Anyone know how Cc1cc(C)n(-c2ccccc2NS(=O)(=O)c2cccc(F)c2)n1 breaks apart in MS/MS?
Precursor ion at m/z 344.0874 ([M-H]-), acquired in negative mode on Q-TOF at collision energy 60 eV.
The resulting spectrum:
mass:95.031, ab:999 | mass:186.104, ab:594 | mass:95.062, ab:479 | mass:169.076, ab:357 | mass:117.046, ab:225 | mass:130.054, ab:186 | mass:170.071, ab:186 | mass:91.019, ab:135.
CCS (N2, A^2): 176.2
